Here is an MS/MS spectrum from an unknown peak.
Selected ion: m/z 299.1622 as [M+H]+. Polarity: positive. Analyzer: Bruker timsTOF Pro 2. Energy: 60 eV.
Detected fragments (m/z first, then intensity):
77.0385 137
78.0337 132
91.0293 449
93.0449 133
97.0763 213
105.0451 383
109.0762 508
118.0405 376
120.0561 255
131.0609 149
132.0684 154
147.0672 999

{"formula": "C15H18N6O", "smiles": "C1(Nc2nc(C)cc(C#N)n2)CCOC1c1cn(C)nc1C"}
